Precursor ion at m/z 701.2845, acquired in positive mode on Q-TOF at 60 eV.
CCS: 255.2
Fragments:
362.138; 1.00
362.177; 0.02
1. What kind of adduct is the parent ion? [2M+Na]+
2. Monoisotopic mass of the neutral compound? 339.1471
3. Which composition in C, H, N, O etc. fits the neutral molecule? C20H21NO4
